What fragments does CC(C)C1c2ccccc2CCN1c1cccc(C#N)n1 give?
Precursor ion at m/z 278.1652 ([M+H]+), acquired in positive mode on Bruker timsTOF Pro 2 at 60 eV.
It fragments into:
high (>30%): [91.0549 [C7H7+], 103.0299 [C6H3N2+], 115.0549 [C9H7+], 117.0706 [C9H9+]]
mid (5-30%): [76.0184 [C5H2N+], 77.0389 [C6H5+], 79.0544 [C6H7+], 105.0453 [C6H5N2+], 105.0708 [C8H9+], 128.0627 [C10H8+], 129.0707 [C10H9+], 132.0564 [C7H6N3+]]
low (<5%): [65.0395 [C5H5+], 78.0343 [C5H4N+], 103.0550 [C8H7+], 127.0552 [C10H7+], 131.0850 [C10H11+], 141.0697 [C11H9+], 142.0783 [C11H10+], 143.0870 [C11H11+]]
CCS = 168.4
